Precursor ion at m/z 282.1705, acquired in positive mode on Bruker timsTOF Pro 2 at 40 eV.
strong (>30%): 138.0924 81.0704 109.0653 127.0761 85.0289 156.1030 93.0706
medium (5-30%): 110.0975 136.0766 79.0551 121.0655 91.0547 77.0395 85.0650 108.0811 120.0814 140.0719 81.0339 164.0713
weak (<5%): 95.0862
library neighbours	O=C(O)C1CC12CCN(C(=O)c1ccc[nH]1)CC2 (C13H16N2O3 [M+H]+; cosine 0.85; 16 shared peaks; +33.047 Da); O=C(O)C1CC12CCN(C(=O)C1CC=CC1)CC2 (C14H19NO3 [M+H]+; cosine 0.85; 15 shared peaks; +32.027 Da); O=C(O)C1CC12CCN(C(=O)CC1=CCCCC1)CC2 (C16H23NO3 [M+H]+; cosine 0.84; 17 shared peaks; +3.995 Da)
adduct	[M+H]+
formula	C15H23NO4
fragments	138.0924 C8H12NO+, 127.0761 C7H11O2+, 109.0653 C7H9O+, 85.0289 C4H5O2+, 81.0704 C6H9+
smiles	O=C(O)C1CC12CCN(C(=O)CCC1CCCO1)CC2
